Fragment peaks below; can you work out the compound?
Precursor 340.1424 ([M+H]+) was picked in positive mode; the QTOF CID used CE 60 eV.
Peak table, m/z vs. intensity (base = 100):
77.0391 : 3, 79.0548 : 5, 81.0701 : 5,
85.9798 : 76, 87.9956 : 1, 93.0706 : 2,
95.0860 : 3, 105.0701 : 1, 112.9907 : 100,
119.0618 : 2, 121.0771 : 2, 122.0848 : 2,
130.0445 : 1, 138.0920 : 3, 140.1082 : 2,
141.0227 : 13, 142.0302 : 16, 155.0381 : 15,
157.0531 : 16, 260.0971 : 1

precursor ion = C16H23ClN3O3+
formula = C16H22ClN3O3
smiles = CC(C)c1ncc(Cl)c(C(=O)N2CCCCC2CCC(=O)O)n1
name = 3-{1-[5-chloro-2-(propan-2-yl)pyrimidine-4-carbonyl]piperidin-2-yl}propanoic acid
